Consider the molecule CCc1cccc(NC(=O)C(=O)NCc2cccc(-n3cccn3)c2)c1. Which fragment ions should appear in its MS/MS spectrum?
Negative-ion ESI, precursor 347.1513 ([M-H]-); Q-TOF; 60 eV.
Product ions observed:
120.0825 100 C8H10N-
105.0583 48 C7H7N-
145.0752 8 C9H9N2-
Collision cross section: 191.1
